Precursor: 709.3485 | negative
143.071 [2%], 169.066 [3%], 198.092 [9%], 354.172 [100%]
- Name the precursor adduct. [2M-H]-
- Neutral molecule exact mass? 355.1784
- Assigned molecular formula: C21H25NO4
- What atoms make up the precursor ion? C42H49N2O8-
- Contained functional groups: carboxylic acid; secondary amine; benzene ring
- In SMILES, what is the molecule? O=C(O)C(CNCc1cccc(Oc2ccccc2)c1)C1CCOCC1
- Which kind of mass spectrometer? Bruker timsTOF Pro 2
- Collision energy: stepped 20/40/60 eV
- Collision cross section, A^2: 267.5
